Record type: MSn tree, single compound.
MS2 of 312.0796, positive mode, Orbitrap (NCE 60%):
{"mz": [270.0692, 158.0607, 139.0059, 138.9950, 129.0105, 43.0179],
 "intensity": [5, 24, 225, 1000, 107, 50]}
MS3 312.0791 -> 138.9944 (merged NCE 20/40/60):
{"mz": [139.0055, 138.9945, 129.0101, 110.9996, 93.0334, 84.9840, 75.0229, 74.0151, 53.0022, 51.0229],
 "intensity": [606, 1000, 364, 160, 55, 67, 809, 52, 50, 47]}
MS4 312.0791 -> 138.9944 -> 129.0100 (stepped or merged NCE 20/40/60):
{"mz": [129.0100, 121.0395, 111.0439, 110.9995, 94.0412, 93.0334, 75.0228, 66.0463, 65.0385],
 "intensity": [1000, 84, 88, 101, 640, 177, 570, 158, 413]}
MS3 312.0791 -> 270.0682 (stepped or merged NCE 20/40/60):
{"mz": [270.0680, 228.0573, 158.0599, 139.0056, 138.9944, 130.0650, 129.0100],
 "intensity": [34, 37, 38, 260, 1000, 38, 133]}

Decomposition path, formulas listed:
C18H15ClNO2+ -(C11H11NO)-> C7H4ClO+
C18H15ClNO2+ -(C2H2O)-> C16H13ClNO+
ADDUCT: [M+H]+
FORMULA: C18H14ClNO2
SMILES: CC(=O)c1c(C)c(C(=O)c2ccc(Cl)cc2)n2ccccc12
NAME: 1-[3-(4-chlorobenzoyl)-2-methyl-1-indolizinyl]ethanone
